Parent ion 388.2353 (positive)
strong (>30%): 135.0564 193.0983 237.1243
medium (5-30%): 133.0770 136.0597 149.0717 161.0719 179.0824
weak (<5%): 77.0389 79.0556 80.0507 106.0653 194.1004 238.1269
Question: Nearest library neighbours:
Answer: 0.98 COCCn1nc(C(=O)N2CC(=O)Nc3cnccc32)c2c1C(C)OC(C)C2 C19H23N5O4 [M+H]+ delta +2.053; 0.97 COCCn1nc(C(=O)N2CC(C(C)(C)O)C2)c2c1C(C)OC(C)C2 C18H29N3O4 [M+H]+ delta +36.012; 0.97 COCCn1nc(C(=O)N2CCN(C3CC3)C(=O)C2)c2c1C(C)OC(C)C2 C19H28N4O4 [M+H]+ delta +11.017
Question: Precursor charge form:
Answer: [M+H]+
Question: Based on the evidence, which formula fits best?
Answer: C20H29N5O3
Question: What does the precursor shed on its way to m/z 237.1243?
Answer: C8H13N3
Question: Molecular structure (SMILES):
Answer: COCCn1nc(C(=O)N2CCC(c3cn[nH]c3)CC2)c2c1C(C)OC(C)C2
Question: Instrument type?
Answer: Bruker timsTOF Pro 2
Question: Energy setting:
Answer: 60 eV
Question: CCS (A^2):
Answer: 200.8
